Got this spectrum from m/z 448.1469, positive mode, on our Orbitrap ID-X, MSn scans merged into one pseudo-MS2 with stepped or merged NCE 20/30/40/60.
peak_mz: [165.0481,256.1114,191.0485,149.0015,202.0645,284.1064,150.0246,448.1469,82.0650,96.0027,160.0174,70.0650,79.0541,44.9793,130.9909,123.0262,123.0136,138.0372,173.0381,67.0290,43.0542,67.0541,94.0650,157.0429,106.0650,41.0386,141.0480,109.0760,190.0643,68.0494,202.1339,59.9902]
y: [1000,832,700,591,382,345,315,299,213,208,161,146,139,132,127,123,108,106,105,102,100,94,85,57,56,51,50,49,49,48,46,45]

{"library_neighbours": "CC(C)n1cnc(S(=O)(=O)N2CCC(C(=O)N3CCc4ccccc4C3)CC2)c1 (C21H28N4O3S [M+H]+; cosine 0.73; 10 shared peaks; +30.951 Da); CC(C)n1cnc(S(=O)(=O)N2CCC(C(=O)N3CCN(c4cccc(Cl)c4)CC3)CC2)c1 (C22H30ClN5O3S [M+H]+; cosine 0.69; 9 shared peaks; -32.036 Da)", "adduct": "[M+H]+", "formula": "C20H25N5O3S2", "groups": "amide, sulfonamide, benzene ring, piperidine, imidazole, thiazole", "smiles": "Cc1ccc2nc(NC(=O)C3CCN(S(=O)(=O)c4cn(C(C)C)cn4)CC3)sc2c1", "name": "N-(6-METHYL-1,3-BENZOTHIAZOL-2-YL)-1-{[1-(PROPAN-2-YL)-1H-IMIDAZOL-4-YL]SULFONYL}PIPERIDINE-4-CARBOXAMIDE"}
